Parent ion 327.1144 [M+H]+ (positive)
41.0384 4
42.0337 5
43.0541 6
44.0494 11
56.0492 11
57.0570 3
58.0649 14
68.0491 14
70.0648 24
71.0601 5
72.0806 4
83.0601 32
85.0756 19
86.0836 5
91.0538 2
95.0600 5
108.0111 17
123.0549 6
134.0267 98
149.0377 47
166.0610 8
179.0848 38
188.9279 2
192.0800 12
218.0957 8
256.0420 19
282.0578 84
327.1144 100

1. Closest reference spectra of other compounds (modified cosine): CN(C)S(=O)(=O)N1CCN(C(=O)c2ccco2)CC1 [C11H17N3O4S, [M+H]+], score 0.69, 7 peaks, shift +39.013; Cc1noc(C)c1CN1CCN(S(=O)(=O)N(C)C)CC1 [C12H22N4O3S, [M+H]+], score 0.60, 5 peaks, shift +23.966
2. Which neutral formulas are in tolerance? C20H19ClO2 (-0.7 ppm), C11H21ClFN4O2P (-1.1 ppm), C10H16F6N2O3 (+1.9 ppm), C10H22N4O4S2 (-3.4 ppm), C12H16FN6O2P (+4.6 ppm); 34 CHNOPSFCl formulas within 5 ppm
3. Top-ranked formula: C10H22N4O4S2
4. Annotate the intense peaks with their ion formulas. 282.0578 C8H16N3O4S2+; 149.0377 C4H9N2O2S+; 134.0267 C4H8NO2S+
5. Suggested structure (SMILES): C1CN(S(=O)(=O)N2CCCC2)CCN1S(=O)(=O)N(C)C
6. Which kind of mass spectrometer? Orbitrap ID-X
7. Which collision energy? NCE 20/30/60 merged
